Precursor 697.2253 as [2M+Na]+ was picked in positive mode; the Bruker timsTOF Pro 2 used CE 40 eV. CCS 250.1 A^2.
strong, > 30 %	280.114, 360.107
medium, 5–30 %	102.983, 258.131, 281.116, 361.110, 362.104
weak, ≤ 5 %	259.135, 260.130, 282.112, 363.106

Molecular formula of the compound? C17H23NO2S2. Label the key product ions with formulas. 360.107 C17H23NNaO2S2+, 280.114 C16H19NNaS+, 258.131 C16H20NS+. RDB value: 7. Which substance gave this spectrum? 2-(2-methanesulfonylpropan-2-yl)-4-[4-(2-methylpropyl)phenyl]-1,3-thiazole. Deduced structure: S(C)(=O)(=O)C(C)(C)c1nc(-c2ccc(CC(C)C)cc2)cs1.
